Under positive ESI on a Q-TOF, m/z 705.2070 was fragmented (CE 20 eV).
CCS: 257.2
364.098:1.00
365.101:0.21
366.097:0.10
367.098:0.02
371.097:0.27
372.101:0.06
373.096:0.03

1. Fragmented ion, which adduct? [2M+Na]+
2. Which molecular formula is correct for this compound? C19H19NO3S
